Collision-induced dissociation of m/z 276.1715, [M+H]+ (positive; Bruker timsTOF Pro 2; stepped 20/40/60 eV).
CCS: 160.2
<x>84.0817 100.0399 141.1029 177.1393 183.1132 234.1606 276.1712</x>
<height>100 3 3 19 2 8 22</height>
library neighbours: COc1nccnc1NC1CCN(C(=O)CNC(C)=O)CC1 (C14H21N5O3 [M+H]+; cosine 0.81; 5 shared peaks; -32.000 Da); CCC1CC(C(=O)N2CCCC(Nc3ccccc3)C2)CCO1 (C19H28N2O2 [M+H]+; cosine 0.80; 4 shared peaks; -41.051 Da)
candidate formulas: C13H26NO3P (-2.9 ppm), C15H21N3O2 (+3.1 ppm), C10H21F4N3O (+7.8 ppm), C8H18FN9O (+8.7 ppm), C12H25N3O2S (-9.2 ppm); 9 CHNOPSFCl formulas within 10 ppm
formula: C15H21N3O2
fragments: 234.1606 C13H20N3O+; 177.1393 C11H17N2+; 141.1029 C7H13N2O+; 100.0399 C4H6NO2+; 84.0817 C5H10N+
diagnostic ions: 84.0817 = tetrahydropyridinium (piperidine type)
groups: amide; aniline nitrogen; benzene ring; piperidine
smiles: c1(NC2CCCN(C(=O)CNC(C)=O)C2)ccccc1
